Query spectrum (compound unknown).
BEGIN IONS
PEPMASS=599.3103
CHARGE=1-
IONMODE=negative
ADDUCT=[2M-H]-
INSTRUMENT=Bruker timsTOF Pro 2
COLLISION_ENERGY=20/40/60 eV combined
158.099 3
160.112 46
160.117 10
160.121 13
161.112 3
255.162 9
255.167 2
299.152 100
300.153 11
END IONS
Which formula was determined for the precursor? C32H39N8O4-. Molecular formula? C16H20N4O2. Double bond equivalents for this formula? 9. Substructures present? carboxylic acid; aniline nitrogen; benzene ring. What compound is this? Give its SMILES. CC1CCCN(Cc2cn(CC(=O)O)nn2)c2ccccc21.
